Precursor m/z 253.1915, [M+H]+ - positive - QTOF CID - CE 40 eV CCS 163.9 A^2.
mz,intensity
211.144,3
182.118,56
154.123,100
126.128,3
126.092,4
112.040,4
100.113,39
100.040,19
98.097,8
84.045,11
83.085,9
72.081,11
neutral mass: 252.1838
fragments: 182.118 C10H16NO2+, 154.123 C9H16NO+, 100.113 C6H14N+, 100.040 C4H6NO2+, 98.097 C6H12N+, 84.045 C4H6NO+, 83.085 C6H11+, 72.081 C4H10N+
formula: C14H24N2O2
smiles: C1C(C(=O)N2CCC(C)(C)C2)CC(=O)N1C(C)C
